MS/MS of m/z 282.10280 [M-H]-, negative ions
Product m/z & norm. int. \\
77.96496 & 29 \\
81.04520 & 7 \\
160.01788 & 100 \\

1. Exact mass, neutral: 283.1103
2. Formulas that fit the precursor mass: C10H19ClFN3O3 (+0.6 ppm), C11H17N5O2S (-0.8 ppm), C9H19FN3O4P (+1.3 ppm), C13H18ClN3O2 (+4.7 ppm), C8H18FN5O3S (-4.8 ppm); 12 CHNOPSFCl formulas within 5 ppm
3. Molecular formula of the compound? C11H17N5O2S
4. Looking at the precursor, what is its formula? C11H16N5O2S-
5. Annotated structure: Cc1c(C(C)NS(=O)(=O)c2cnn(C)c2)cnn1C
6. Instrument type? Orbitrap ID-X
7. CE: NCE 30
